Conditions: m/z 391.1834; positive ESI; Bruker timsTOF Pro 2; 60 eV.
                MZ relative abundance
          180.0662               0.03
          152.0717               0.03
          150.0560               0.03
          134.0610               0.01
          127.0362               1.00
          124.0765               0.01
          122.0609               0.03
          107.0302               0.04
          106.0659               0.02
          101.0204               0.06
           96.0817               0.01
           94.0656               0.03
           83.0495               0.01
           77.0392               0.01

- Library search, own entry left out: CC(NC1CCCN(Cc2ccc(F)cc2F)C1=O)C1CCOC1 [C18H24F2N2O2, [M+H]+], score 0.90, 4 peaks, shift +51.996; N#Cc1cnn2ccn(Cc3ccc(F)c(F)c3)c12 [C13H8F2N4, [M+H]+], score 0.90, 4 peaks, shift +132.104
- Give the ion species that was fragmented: [M+H]+
- Identify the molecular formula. C21H24F2N2O3
- Main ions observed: 127.0362 C7H5F2+
- Double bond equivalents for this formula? 10
- Report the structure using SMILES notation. n1c(C(=O)N(Cc2cc(F)ccc2F)C2CCCC2)coc1C1CCOCC1
